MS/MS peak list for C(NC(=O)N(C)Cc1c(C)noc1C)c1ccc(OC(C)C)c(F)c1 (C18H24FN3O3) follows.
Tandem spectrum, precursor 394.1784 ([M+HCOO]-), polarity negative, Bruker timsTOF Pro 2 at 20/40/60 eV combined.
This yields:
Abundant [above 30% of base peak]: 239.120 [C12H16FN2O2-] 348.172 [C18H23FN3O3-] 153.073 [C9H10FO-]. Less abundant [5-30%]: 196.065 [C9H9FN2O2-] 138.035 111.026 [C6H4FO-]. Low abundance [below 5%]: 197.073 [C9H10FN2O2-] 95.029 [C6H4F-].
CCS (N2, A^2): 268.4
